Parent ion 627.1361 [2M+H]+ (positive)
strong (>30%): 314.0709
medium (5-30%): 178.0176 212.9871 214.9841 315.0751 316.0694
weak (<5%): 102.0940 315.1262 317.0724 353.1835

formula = C15H17Cl2NO2
fragments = 314.0709 C15H18Cl2NO2+, 212.9871 C10H7Cl2O+
smiles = O=C(NCC1CCOC1)C1CC1c1cccc(Cl)c1Cl
name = 2-(2,3-dichlorophenyl)-N-[(oxolan-3-yl)methyl]cyclopropane-1-carboxamide
instrument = Bruker timsTOF Pro 2
collision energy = 40 eV
ccs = 237.1
